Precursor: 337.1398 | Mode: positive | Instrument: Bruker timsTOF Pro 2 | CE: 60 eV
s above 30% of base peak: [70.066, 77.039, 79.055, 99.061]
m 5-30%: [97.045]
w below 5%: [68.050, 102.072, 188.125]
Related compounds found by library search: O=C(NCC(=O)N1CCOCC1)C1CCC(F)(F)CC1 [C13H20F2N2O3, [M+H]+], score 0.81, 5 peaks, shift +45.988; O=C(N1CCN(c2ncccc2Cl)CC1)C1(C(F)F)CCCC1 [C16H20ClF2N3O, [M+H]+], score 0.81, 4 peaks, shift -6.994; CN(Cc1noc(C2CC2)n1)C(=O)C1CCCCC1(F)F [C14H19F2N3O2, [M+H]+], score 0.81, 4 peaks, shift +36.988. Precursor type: [M+H]+. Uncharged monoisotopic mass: 336.1319. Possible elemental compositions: C14H22F2N2O3S (+1.8 ppm), C13H21FN2O7 (-2.2 ppm), C8H23F2N6O2PS (+4.9 ppm), C20H20N2OS (+8.6 ppm); 64 CHNOPSFCl formulas within 10 ppm. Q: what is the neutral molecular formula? C14H22F2N2O3S. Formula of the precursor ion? C14H23F2N2O3S+. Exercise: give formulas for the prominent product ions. 99.061 C6H8F+; 97.045 C6H6F+; 70.066 C4H8N+. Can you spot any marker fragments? 70.066 = pyrrolinium (proline/pyrrolidine immonium). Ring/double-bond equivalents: 4. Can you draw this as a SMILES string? O=C(NC1CC1)C1CCCN1S(=O)(=O)CC1CCCC1(F)F.
